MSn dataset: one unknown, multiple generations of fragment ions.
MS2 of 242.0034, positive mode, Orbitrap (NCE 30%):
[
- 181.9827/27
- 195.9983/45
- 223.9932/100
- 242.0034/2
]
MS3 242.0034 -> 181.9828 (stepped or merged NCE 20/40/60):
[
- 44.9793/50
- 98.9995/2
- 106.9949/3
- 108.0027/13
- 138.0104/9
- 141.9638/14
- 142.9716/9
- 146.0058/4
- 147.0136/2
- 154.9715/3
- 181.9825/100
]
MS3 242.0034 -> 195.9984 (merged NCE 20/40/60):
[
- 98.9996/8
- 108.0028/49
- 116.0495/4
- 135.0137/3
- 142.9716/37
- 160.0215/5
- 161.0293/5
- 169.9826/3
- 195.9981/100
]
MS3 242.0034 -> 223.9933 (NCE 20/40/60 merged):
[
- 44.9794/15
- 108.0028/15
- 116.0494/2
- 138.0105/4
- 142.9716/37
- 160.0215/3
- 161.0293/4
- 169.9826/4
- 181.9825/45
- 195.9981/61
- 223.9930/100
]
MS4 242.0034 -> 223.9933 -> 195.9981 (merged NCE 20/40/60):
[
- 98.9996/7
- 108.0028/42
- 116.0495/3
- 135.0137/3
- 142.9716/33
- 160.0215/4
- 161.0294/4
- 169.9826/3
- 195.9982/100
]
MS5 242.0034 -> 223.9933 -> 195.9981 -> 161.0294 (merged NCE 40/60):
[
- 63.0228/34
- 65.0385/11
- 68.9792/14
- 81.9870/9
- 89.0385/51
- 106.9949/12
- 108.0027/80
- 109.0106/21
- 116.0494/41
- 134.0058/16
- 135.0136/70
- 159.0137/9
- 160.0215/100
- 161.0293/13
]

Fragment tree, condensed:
C10H9ClNO2S+ -(C2H4O2)-> C8H5ClNS+
C10H9ClNO2S+ -(CH2O2)-> C9H7ClNS+
C10H9ClNO2S+ -(H2O)-> C10H7ClNOS+ -(CO)-> C9H7ClNS+ -(Cl)-> C9H7NS+
ADDUCT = [M+H]+
FORMULA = C10H8ClNO2S
SMILES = O=C(O)CCc1nc2cc(Cl)ccc2s1
